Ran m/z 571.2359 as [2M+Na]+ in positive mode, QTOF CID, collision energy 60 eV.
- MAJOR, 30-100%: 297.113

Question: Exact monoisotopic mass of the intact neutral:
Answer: 274.1230
Question: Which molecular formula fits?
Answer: C14H15FN4O
